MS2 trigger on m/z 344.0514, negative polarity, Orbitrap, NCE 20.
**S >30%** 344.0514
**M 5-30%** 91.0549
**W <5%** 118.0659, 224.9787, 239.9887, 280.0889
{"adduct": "[M-H]-", "neutral_mass": "345.0590", "candidate_formulas": "C9H17F5NO3PS (0.0 ppm), C9H12FN9OS2 (-1.0 ppm), C18H16ClNO2S (-1.0 ppm), C14H14F3N3S2 (+1.6 ppm), C11H19Cl2FN3O2P (+3.1 ppm); 51 CHNOPSFCl formulas within 5 ppm", "formula": "C18H16ClNO2S", "fragments": "239.9887 C10H7ClNO2S-; 118.0659 C8H8N-; 91.0549 C7H7-", "groups": "sulfonamide, benzene ring, aryl chloride", "smiles": "O=S(=O)(NCCc1ccccc1)c1ccc(Cl)c2ccccc12", "name": "4-chloro-N-(2-phenylethyl)-1-naphthalenesulfonamide"}
